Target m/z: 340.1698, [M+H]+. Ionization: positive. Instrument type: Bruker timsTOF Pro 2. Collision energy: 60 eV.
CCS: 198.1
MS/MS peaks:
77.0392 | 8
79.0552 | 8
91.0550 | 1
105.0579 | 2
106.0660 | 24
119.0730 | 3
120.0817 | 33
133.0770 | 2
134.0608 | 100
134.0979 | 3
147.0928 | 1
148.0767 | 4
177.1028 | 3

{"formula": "C16H25N3O3S", "smiles": "CN(C)c1ccc(C(=O)NCCS(=O)(=O)NCC2CCC2)cc1"}
